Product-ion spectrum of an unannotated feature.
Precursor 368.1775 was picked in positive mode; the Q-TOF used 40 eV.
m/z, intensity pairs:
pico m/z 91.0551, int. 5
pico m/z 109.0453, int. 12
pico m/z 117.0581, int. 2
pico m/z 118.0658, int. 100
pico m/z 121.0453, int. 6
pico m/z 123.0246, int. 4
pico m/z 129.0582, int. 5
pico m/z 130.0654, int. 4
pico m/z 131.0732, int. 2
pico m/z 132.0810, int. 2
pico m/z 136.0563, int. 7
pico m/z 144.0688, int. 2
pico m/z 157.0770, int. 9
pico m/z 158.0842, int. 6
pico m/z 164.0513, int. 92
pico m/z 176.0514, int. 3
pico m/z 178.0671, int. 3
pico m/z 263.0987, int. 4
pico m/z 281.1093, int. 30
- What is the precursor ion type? [M+H]+
- Formula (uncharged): C21H22FN3O2
- What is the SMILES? Fc1ccc(-c2cnc(CNc3ccccc3CN3CCOCC3)o2)cc1
